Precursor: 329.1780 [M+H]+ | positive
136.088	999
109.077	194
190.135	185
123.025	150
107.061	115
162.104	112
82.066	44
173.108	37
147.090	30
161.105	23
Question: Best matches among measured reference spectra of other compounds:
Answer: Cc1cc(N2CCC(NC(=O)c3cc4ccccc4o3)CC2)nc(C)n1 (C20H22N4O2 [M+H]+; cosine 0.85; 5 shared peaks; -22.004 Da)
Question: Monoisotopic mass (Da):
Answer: 328.1699
Question: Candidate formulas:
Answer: C18H21FN4O (+2.4 ppm), C18H29FS2 (+3.8 ppm), C13H21F5N4 (+6.4 ppm), C20H24O4 (+9.9 ppm); 40 CHNOPSFCl formulas within 10 ppm
Question: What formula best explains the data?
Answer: C18H21FN4O
Question: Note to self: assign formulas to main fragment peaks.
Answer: 123.025 C7H4FO+; 82.066 C5H8N+
Question: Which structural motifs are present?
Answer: amide; benzene ring; piperidine; aryl fluoride
Question: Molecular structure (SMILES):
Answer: Cc1ncc(C)nc1N1CCC(NC(=O)c2ccccc2F)CC1
Question: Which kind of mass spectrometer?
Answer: Bruker timsTOF Pro 2
Question: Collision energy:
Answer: 40 eV
Question: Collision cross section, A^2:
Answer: 183.2
